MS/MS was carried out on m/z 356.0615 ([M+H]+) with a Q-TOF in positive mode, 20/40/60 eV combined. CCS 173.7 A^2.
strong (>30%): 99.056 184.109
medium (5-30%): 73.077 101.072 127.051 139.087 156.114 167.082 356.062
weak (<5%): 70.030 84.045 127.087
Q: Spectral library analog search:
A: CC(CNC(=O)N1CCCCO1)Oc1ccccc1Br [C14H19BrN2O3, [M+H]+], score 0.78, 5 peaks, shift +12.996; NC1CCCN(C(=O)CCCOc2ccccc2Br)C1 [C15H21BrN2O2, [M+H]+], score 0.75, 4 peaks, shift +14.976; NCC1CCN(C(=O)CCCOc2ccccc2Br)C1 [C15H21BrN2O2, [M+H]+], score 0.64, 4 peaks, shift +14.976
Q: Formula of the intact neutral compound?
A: C14H18BrN3O3
Q: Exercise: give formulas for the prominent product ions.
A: 184.109 C8H14N3O2+, 139.087 C7H11N2O+, 99.056 C4H7N2O+
Q: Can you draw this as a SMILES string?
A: CC(CNC(=O)N1CCNC(=O)C1)Oc1ccccc1Br
